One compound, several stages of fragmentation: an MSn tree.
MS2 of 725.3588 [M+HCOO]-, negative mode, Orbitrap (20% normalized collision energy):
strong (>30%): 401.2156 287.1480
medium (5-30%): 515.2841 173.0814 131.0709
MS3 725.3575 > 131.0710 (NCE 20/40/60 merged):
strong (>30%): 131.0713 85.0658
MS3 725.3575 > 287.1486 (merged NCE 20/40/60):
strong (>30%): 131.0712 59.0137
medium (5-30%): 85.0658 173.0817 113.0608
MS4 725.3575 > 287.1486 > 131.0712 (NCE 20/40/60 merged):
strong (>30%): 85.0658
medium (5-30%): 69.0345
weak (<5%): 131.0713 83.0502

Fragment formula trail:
C33H57O17- -(C27H46O14)-> C6H11O3-
C33H57O17- -(C19H34O11)-> C14H23O6- -(C8H12O3)-> C6H11O3-
FORMULA	C32H56O15
SMILES	CCC(C)C(OC(C)=O)C(=O)OC(C(=O)OC(C(=O)OC(C(=O)OCC(O)C(O)C(O)C(O)CO)C(C)CC)C(C)CC)C(C)CC
